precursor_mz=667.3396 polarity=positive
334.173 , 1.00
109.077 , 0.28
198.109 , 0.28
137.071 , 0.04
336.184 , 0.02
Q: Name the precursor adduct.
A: [2M+H]+
Q: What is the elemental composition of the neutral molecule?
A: C18H21F2N3O
Q: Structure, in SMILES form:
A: c1ccc(F)c(F)c1C1CCN(C(=O)Cc2c(C)n[nH]c2C)CC1
Q: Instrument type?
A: Bruker timsTOF Pro 2
Q: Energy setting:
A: 60 eV
Q: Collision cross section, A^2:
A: 269.0
